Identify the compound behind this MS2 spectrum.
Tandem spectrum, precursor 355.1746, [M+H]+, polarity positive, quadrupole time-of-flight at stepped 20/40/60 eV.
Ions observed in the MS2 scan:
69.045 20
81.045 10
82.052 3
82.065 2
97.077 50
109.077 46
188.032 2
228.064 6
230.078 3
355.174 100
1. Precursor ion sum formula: C17H22F3N4O+
2. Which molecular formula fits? C17H21F3N4O
3. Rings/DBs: 8
4. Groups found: secondary amine, aniline nitrogen, benzene ring, pyrrolidine, imidazole, trifluoromethyl
5. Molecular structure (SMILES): c1(OC(F)(F)F)cccc(N2CCC(NCc3cncn3CC)C2)c1
